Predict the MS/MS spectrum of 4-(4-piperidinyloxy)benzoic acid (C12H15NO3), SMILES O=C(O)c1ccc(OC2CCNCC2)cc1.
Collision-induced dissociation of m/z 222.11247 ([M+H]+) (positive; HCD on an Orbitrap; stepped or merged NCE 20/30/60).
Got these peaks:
• 42.03370 — 7
• 55.05401 — 26
• 56.04926 — 44
• 67.05394 — 4
• 84.08048 — 100
• 222.11255 — 59
